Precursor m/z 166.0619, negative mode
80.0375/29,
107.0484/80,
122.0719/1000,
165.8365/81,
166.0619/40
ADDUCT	[M-H]-
FORMULA	C7H9N3O2
NEUTRAL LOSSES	CO2 (carbon dioxide) to 122.0719
RDBE	5
NP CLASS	Alkaloids / Histidine alkaloids / Imidazole alkaloids
GROUPS	carboxylic acid, secondary amine, imidazole
SMILES	O=C(O)C1Cc2nc[nH]c2CN1
NAME	Spinacine
REPORTED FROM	Panax ginseng
INSTRUMENT	Orbitrap ID-X
COLLISION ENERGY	NCE 15%
